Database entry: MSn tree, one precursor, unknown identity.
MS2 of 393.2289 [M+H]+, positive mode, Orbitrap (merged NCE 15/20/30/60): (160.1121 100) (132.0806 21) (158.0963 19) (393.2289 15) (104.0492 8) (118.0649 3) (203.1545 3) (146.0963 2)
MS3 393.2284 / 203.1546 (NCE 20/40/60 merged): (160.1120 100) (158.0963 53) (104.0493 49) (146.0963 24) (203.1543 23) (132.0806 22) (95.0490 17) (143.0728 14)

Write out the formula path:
C23H29N4O2+, minus C10H10N2O2 gives C13H19N2+
formula	C23H28N4O2
smiles	CCn1c(CN(C)C2CCCN(c3ccccc3)C2)nc2cc(C(=O)O)ccc21
